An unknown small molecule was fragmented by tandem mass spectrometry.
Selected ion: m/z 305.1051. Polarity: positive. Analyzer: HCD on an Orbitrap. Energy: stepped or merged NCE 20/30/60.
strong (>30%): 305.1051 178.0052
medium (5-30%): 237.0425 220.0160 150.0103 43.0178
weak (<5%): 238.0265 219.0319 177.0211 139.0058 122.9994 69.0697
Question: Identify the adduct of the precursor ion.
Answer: [M+H]+
Question: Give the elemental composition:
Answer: C16H17ClN2O2
Question: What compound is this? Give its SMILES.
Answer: Cc1onc(-c2ccccc2Cl)c1C(=O)NC1CCCC1
Question: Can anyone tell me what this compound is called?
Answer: 3-(2-chlorophenyl)-N-cyclopentyl-5-methyl-1,2-oxazole-4-carboxamide
